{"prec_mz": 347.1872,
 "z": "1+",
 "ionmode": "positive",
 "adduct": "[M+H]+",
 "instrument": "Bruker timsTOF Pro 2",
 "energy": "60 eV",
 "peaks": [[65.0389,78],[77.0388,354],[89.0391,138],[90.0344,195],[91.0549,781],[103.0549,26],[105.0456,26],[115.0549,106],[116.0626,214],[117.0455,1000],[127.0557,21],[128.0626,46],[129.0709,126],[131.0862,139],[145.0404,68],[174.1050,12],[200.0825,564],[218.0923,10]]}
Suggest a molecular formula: C21H22N4O. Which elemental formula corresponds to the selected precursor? C21H23N4O+. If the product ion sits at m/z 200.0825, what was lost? C10H13N. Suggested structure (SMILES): CCc1nc(C(=O)N2Cc3ccccc3CC2C)nn1-c1ccccc1.
